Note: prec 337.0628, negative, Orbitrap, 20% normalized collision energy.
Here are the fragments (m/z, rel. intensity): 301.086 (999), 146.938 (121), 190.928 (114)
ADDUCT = [M+Cl]-
NEUTRAL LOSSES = ClH (hydrogen chloride) to 301.086
FORMULA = C15H15ClN4O
GROUPS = amide, benzene ring, pyrrolidine, pyrimidine, aryl chloride
NAME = 3-CHLORO-N-[2-(PYRROLIDIN-1-YL)PYRIMIDIN-5-YL]BENZAMIDE
SMILES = O=C(Nc1cnc(N2CCCC2)nc1)c1cccc(Cl)c1
